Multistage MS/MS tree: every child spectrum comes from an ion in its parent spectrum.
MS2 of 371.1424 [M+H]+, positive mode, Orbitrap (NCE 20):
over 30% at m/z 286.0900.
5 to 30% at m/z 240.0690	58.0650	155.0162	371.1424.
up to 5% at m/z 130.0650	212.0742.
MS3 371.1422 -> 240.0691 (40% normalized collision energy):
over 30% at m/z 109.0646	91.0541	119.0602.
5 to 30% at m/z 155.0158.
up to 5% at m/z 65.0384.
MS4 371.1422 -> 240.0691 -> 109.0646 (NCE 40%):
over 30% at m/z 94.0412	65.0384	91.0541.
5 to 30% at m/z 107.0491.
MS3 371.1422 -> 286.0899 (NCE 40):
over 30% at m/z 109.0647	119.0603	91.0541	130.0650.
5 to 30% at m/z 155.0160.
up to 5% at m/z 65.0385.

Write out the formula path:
C20H23N2O3S+ -(C9H9N)-> C11H14NO3S+
C20H23N2O3S+ -(C4H7NO)-> C16H16NO2S+
Molecular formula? C20H22N2O3S. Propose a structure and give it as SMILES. Cc1ccc(S(=O)(=O)N2Cc3ccccc3CC2C(=O)N2CCC2)cc1.
